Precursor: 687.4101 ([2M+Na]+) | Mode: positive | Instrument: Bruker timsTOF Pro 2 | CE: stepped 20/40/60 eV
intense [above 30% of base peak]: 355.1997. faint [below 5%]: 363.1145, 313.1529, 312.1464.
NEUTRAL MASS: 332.2100
PRECURSOR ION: C38H56N4NaO6+
FORMULA: C19H28N2O3
RDBE: 7
SMILES: CC(C)Oc1ccccc1CC(=O)NCCC(=O)N1CCCCC1
